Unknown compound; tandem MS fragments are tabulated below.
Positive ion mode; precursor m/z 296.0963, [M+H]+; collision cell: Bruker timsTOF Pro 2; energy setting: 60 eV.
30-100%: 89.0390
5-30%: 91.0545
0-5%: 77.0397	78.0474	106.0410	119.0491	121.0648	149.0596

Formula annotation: C14H17NO4S. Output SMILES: S1CCC(NC(=O)c2cccc(COC)c2)(C(=O)O)C1.
